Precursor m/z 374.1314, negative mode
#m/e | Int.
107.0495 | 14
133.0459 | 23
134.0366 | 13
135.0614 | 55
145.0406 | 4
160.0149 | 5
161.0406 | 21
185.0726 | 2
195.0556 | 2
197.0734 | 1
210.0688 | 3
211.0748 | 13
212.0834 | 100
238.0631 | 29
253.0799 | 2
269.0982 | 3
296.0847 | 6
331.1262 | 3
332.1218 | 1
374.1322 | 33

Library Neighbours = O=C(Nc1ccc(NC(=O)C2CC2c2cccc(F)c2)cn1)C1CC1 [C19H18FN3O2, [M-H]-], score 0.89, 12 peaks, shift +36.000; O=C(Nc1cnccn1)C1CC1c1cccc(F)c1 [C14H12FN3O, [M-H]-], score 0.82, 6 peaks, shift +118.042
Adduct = [M-H]-
Neutral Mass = 375.1383
Formula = C22H18FN3O2
Fragments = 238.0631 C13H8N3O2-; 212.0834 C12H10N3O-; 135.0614 C9H8F-
Smiles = O=C(Nc1ccc(NC(=O)C2CC2c2ccc(F)cc2)cn1)c1ccccc1
Name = N-{5-[(1R,2R)-2-(4-fluorophenyl)cyclopropaneamido]pyridin-2-yl}benzamide
Instrument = Bruker timsTOF Pro 2
Collision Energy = 40 eV
Ccs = 203.9
